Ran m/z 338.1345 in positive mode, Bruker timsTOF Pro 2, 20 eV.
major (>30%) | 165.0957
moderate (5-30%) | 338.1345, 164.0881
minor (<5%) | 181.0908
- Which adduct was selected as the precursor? [M+H]+
- Formula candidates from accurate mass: C21H17F2NO (-1.8 ppm), C14H14F3N7 (+2.8 ppm), C16H20FN3O2S (+3.6 ppm), C11H21ClFN7S (+6.1 ppm); 58 CHNOPSFCl formulas within 10 ppm
- Formula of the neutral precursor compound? C16H20FN3O2S
- Annotate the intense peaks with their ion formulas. 164.0881 C10H11FN+
- What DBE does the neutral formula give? 8
- Substructures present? aniline nitrogen, sulfonamide, benzene ring, imidazole, aryl fluoride
- Deduced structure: Cc1ccc(F)c2c1N(S(=O)(=O)c1cn(C(C)C)cn1)CCC2
- Molecule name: 5-fluoro-8-methyl-1-{[1-(propan-2-yl)-1H-imidazol-4-yl]sulfonyl}-1,2,3,4-tetrahydroquinoline
